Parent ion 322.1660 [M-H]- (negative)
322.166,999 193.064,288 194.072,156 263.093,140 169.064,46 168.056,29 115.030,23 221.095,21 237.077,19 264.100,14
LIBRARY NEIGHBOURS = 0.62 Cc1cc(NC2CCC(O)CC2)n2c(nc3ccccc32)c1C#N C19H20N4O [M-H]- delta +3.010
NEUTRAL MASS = 323.1746
FORMULA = C18H21N5O
FRAGMENTS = 263.093 C15H11N4O-; 194.072 C12H8N3-; 193.064 C12H7N3-; 169.064 C10H7N3-
RDBE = 11
SMILES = CC(CN(C)C)NC(=O)c1cccc2[nH]c(-c3ccncc3)nc12
INSTRUMENT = Orbitrap ID-X
COLLISION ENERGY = stepped or merged NCE 20/45/60
